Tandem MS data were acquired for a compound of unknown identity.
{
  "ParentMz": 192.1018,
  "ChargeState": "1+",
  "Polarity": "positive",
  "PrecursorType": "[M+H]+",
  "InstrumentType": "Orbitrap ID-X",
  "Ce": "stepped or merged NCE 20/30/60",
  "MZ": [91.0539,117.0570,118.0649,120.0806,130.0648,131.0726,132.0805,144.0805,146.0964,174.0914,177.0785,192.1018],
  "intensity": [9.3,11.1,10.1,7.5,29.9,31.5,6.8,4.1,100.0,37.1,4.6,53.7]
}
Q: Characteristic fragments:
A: 91.0539 = benzyl/tropylium
Q: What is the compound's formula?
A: C11H13NO2
Q: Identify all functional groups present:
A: carboxylic acid, aniline nitrogen, benzene ring
Q: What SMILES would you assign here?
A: CN1CC(C(=O)O)Cc2ccccc21
